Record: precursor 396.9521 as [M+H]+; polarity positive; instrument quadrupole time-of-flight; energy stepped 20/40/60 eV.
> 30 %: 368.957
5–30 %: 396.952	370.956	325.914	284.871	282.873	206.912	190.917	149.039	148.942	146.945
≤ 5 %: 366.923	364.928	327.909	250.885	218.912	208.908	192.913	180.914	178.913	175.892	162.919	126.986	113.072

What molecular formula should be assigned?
C11H13BrN2O5S2
Groups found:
ester, lactam, methoxy, sulfonamide, piperazine, thiophene, aryl bromide
Proposed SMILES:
COC(=O)c1cc(Br)c(S(=O)(=O)N2CCNC(=O)C2C)s1
